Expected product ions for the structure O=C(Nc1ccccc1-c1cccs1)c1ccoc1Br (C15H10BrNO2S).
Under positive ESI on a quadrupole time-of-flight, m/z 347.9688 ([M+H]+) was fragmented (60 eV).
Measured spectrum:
WEAK, 0-5%:
104.935, 222.039 [C14H8NS+]
MEDIUM, 5-30%:
106.914, 144.929 [C4H2BrO+]
STRONG, 30-100%:
116.935 [C3H2Br+], 130.913, 172.924 [C5H2BrO2+]
